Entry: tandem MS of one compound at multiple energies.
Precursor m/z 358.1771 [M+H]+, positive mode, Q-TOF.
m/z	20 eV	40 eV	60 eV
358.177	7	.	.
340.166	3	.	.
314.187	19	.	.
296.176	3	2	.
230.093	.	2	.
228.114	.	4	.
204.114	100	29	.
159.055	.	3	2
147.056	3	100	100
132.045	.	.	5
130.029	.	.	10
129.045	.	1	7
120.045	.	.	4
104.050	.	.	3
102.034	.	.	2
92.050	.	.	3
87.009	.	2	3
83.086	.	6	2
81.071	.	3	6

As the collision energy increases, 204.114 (C11H14N3O+) gives way to 147.056 (C8H7N2O+) as the dominant ion.
- Neutral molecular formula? C19H23N3O4
- SMILES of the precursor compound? CCN(Cc1nc2ccccc2c(=O)[nH]1)C(=O)C(C(=O)O)C1CCCC1
